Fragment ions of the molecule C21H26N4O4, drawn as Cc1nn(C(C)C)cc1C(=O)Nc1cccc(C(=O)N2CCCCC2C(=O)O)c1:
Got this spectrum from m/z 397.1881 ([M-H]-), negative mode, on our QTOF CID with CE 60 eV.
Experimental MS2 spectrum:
above 30% of base peak: 81.046 [C4H5N2-] / 123.092 [C7H11N2-] / 203.120 [C12H15N2O-]
5-30%: 80.038 [C4H4N2-] / 92.050 [C6H6N-] / 159.056 / 175.121 / 175.124 [C11H15N2-] / 199.087 / 200.085 [C11H10N3O-] / 201.106 [C12H13N2O-] / 226.063 [C12H8N3O2-] / 227.083 [C13H11N2O2-]
below 5%: 118.027 / 201.099 / 353.202 [C20H25N4O2-]
